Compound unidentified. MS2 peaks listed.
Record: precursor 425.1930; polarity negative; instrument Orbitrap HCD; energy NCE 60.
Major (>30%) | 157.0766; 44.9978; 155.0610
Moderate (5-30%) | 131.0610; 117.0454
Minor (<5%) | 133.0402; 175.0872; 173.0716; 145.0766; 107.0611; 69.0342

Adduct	[M+HCOO]-
Formula	C20H24N6O2
Smiles	O=C(Nc1ccccc1N1CCCC1=O)NC1CCCN(c2ncccn2)C1
